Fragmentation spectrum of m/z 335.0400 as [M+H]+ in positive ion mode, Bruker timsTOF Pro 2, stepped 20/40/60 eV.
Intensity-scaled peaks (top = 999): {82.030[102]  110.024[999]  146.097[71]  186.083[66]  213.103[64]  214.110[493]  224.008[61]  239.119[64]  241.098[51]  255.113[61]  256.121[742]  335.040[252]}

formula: C15H15BrN2O2
groups: amide; benzene ring; aryl bromide
smiles: Cc1cc(Br)c2c(c1)CCCN2C(=O)c1coc(C)n1
